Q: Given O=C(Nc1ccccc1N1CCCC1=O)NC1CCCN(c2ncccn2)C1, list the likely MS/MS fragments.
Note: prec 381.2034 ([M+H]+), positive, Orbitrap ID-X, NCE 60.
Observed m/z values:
(177.1021 64)
(162.1022 61)
(159.0913 100)
(147.0550 17)
(134.0709 33)
(108.0552 16)
(69.0331 17)
(55.0540 8)
